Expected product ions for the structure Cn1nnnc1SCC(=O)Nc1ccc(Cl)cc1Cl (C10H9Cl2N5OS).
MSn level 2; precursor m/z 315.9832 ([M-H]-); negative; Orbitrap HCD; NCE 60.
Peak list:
40.006 : 97 | 42.009 : 636 | 55.030 : 1000 | 115.008 : 669 C2H3N4S- | 198.959 : 45
